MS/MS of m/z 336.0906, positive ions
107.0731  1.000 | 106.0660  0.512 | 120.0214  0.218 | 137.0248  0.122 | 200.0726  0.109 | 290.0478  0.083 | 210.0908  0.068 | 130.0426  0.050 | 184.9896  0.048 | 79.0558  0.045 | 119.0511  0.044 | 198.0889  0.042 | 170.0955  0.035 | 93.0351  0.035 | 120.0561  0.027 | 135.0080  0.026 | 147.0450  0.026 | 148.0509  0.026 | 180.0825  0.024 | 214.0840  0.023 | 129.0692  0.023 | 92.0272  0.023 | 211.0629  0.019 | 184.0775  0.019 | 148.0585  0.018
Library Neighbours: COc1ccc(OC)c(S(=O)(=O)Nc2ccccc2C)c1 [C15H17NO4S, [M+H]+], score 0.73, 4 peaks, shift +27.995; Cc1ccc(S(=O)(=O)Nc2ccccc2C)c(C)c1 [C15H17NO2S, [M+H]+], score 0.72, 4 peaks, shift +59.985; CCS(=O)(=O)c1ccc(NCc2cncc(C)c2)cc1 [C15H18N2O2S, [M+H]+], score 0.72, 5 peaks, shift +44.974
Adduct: [M+H]+
Neutral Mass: 335.0827
Formula: C16H17NO5S
Fragments: 290.0478 C14H12NO4S+, 184.9896 C7H5O4S+, 130.0426 C9H6O+, 120.0214 C7H4O2+, 107.0731 C7H9N+, 106.0660 C7H8N+, 79.0558 C6H7+
Rdbe: 9
Smiles: Cc1ccc(NS(=O)(=O)c2ccc(OCC)c(C(=O)O)c2)cc1
Instrument: Bruker timsTOF Pro 2
Collision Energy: 40 eV
Ccs: 183.5
